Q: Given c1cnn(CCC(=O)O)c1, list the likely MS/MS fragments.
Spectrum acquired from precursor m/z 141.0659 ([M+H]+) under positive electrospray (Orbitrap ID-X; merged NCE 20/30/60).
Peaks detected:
#peak_mz,intensity
45.033,0.026
55.018,1.000
69.045,0.380
73.028,0.129
81.045,0.030
86.003,0.032
123.055,0.564
141.066,0.182
